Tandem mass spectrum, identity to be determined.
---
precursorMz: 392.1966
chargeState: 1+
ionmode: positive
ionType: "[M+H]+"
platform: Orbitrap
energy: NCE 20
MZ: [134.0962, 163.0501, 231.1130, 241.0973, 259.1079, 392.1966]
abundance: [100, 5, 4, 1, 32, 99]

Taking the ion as [M+H]+, the neutral mass is 392.1966 - 1.0073 = 391.1893 Da.
Only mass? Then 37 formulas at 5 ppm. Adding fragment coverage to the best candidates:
C23H25N3O3 -0.7 ppm, 100%
C18H26ClN7O +1.5 ppm, 100%
C16H25N9OS -2.4 ppm, 100%
C17H31Cl2N5O -3.2 ppm, 100%
Rather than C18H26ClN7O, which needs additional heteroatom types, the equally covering C23H25N3O3 is selected (-0.7 ppm, RDBE 13).
Fragments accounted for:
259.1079 C14H15N2O3+, loss of C9H11N
231.1130 C13H15N2O2+, loss of C10H11NO
163.0501 C8H7N2O2+, loss of C15H19NO
134.0962 C9H12N+, loss of C14H14N2O3
Fragment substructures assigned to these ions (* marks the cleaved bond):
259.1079 *C(=O)CCCCCn1c(=O)[nH]c2ccccc2c1=O
231.1130 *CCCCCn1c(=O)[nH]c2ccccc2c1=O
163.0501 *n1c(=O)[nH]c2ccccc2c1=O
134.0962 *N1CCc2ccccc2C1
These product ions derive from O=C(CCCCCn1c(=O)[nH]c2ccccc2c1=O)N1CCc2ccccc2C1, molecular formula C23H25N3O3.
